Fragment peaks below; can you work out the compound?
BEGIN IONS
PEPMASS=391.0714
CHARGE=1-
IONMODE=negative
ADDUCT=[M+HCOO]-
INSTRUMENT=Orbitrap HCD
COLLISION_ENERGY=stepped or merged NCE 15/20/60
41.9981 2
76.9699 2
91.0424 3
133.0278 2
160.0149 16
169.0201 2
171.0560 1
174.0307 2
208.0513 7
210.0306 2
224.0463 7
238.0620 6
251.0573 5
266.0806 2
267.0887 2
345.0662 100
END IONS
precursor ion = C16H15N4O6S-
fragments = 345.0662 C15H13N4O4S-; 251.0573 C13H7N4O2-; 238.0620 C13H8N3O2-; 208.0513 C12H6N3O-; 160.0149 C7H2N3O2-; 91.0424 C6H5N-
diagnostic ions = 41.9981 = cyanate
formula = C15H14N4O4S
rdbe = 11
groups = amide, aniline nitrogen, sulfonamide, benzene ring, pyridine
smiles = Cc1noc2ncc(NC(=O)c3cccc(NS(C)(=O)=O)c3)cc12
